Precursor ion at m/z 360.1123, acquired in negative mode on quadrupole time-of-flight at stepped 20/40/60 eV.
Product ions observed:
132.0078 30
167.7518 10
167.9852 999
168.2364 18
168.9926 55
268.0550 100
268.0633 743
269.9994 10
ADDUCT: [M-H]-
FORMULA: C18H20ClN3O3
SMILES: NC(C(=O)Nc1ccc(OCc2cccnc2)c(Cl)c1)C1CCCO1
